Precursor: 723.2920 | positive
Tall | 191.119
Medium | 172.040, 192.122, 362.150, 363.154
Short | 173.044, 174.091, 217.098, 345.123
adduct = [2M+H]+
neutral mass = 361.1426
formula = C21H19N3O3
fragments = 362.150 C21H20N3O3+, 191.119 C11H15N2O+, 172.040 C10H6NO2+
smiles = O=C(c1c[nH]c(=O)c2ccccc12)N1CC(C(N)=O)C(c2ccccc2)C1
name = rac-(3R,4S)-1-(1-oxo-1,2-dihydroisoquinoline-4-carbonyl)-4-phenylpyrrolidine-3-carboxamide
instrument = Bruker timsTOF Pro 2
collision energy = 40 eV
ccs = 267.5
